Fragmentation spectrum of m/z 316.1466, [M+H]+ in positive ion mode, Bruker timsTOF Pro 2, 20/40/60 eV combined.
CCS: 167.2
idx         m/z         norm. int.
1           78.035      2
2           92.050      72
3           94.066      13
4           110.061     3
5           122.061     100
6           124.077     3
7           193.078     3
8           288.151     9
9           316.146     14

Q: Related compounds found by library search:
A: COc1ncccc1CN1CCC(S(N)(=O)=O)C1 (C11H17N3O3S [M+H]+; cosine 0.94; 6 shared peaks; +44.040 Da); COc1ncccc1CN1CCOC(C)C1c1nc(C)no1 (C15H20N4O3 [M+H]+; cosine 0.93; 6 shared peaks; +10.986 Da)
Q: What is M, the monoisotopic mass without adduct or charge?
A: 315.1383
Q: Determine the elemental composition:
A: C17H18FN3O2
Q: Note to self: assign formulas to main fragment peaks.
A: 288.151 C16H19FN3O+
Q: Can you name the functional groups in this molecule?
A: lactam, methoxy, tertiary amine, benzene ring, pyridine, piperazine, aryl fluoride
Q: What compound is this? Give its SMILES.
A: COc1ncccc1CN1CCNC(=O)C1c1ccccc1F
